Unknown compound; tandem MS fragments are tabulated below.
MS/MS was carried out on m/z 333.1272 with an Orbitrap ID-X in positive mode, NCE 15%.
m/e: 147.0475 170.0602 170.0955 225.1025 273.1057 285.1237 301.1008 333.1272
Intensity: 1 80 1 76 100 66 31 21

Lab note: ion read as [M+H]+, so M = 333.1272 - 1.0073 = 332.1199 Da.
Against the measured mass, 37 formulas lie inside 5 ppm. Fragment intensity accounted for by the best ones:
C9H22ClFN6O2S +0.5 ppm, 100%
C15H14F2N6O +0.6 ppm, 53%
C8H22FN6O3PS +1.1 ppm, 100%
C17H20N2O3S +1.4 ppm, 100%
C9H24N4O5S2 +3.3 ppm, 56%
Rather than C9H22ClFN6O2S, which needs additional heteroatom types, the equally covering C17H20N2O3S is selected (+1.4 ppm, RDBE 9).
How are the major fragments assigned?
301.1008 C16H17N2O2S+, loss of methanol (CH4O)
285.1237 C16H17N2O3+, loss of methanethiol (CH4S)
273.1057 C15H17N2OS+, loss of C2H4O2
225.1025 C14H13N2O+, loss of C3H8O2S
170.0602 C11H8NO+, loss of C6H13NO2S
Is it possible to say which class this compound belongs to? Carboxylic acids and derivatives / Amino acids, peptides, and analogues
Match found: C17H20N2O3S / COC(=O)C(CCSC)NC(=O)c1cccc(-n2cccc2)c1
